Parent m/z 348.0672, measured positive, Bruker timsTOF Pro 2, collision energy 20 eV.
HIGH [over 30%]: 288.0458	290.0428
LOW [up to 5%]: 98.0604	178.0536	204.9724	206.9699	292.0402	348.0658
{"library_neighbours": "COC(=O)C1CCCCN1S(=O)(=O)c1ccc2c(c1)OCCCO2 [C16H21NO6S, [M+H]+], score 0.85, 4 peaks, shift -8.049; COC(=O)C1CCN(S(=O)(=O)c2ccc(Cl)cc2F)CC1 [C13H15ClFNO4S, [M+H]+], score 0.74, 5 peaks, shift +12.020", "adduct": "[M+H]+", "candidate_formulas": "C9H15F2N3O7S (+0.1 ppm), C14H18ClNO5S (+1.4 ppm), C21H11F2NS (+5.5 ppm), C12H12ClF6N3 (-7.1 ppm); 103 CHNOPSFCl formulas within 10 ppm", "formula": "C14H18ClNO5S", "smiles": "COC(=O)C1CCCCN1S(=O)(=O)c1cc(Cl)ccc1OC"}
